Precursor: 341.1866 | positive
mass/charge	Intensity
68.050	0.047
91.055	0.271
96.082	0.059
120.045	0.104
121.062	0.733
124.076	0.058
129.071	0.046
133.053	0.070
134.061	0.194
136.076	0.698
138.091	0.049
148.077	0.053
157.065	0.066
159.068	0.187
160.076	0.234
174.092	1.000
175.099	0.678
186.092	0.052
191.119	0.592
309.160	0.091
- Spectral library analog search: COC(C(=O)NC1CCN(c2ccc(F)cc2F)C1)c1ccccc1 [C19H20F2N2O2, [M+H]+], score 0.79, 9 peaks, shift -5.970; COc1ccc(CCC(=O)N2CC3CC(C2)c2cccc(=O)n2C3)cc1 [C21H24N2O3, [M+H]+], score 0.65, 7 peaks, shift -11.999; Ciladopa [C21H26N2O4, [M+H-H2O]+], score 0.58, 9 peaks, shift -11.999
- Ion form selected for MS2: [M+H]+
- Formulas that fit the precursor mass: C20H24N2O3 (+1.9 ppm), C18H26F2N2S (+2.5 ppm), C18H29O4P (-3.0 ppm), C15H33ClN2S2 (+5.7 ppm), C13H29FN4OS2 (+7.8 ppm); 41 CHNOPSFCl formulas within 10 ppm
- Proposed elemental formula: C20H24N2O3
- Annotate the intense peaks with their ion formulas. 191.119 C11H15N2O+, 175.099 C11H13NO+, 174.092 C11H12NO+, 136.076 C8H10NO+, 91.055 C7H7+
- Substructure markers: 91.055 = benzyl/tropylium
- Groups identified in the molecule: amide, methoxy, aniline nitrogen, benzene ring, pyrrolidine
- Deduced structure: N1(c2ccccc2OC)CCC(NC(=O)C(OC)c2ccccc2)C1
- MS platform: Bruker timsTOF Pro 2
- Which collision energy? 40 eV
- CCS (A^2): 181.3
